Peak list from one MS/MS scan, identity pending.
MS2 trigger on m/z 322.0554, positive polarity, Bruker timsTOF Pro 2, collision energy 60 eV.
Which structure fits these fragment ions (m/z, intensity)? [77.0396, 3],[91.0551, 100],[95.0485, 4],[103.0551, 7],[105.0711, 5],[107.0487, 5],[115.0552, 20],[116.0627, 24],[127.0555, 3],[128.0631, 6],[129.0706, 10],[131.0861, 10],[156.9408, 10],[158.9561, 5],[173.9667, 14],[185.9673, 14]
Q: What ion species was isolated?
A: [M+H]+
Q: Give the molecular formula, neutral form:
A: C14H16BrN3O
Q: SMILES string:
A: OCCC(CNc1ncc(Br)cn1)c1ccccc1
Q: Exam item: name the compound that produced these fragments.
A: 4-[(5-bromopyrimidin-2-yl)amino]-3-phenylbutan-1-ol
